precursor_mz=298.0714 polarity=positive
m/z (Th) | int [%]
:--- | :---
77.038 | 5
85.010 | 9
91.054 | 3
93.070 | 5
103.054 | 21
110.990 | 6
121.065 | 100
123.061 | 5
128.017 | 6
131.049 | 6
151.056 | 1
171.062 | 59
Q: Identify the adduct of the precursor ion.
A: [M+H]+
Q: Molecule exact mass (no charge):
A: 297.0635
Q: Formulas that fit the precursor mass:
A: C9H17ClN3O4P (-1.3 ppm), C14H13F2NO2S (+2.1 ppm), C10H20NO3PS2 (+6.4 ppm), C14H8FN5O2 (-7.0 ppm); 46 CHNOPSFCl formulas within 10 ppm
Q: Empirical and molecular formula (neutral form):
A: C14H13F2NO2S
Q: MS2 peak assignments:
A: 171.062 C9H9F2O+; 131.049 C9H7O+; 121.065 C8H9O+; 103.054 C8H7+; 85.010 C4H5S+
Q: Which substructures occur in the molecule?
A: amide; benzene ring; thiophene
Q: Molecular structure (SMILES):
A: O(c1ccc(C(C)NC(=O)c2ccsc2)cc1)C(F)F
Q: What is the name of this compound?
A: N-{1-[4-(difluoromethoxy)phenyl]ethyl}thiophene-3-carboxamide
Q: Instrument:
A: Bruker timsTOF Pro 2
Q: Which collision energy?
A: 40 eV
Q: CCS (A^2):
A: 165.9
